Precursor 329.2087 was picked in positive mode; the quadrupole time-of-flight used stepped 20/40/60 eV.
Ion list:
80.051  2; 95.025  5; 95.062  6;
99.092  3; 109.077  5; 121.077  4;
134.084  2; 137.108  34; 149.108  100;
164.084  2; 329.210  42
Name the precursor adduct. [M+H]+
Calc. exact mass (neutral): 328.2012
Formula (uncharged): C17H24N6O
Q: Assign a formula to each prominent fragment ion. 149.108 C9H13N2+; 137.108 C8H13N2+; 95.062 C5H7N2+
Unsaturation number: 9
Translate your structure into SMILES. Cc1nc2n(c1CN1CCN(C(=O)c3cn[nH]c3)CC1)CCCC2
